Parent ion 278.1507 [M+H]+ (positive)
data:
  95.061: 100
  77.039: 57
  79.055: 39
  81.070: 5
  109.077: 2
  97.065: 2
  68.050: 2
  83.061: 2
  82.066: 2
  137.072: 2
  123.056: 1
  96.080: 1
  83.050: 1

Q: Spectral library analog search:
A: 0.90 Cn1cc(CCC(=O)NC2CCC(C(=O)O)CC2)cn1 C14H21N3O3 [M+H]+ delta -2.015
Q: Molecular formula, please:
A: C14H19N3O3
Q: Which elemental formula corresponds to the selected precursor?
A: C14H20N3O3+
Q: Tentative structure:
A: C12CC1C(C(=O)O)CC2NC(=O)CCc1cnn(C)c1
Q: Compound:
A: rac-(1R,2R,4S,5S)-4-[3-(1-methyl-1H-pyrazol-4-yl)propanamido]bicyclo[3.1.0]hexane-2-carboxylic acid
Q: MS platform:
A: Bruker timsTOF Pro 2
Q: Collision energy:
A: 60 eV
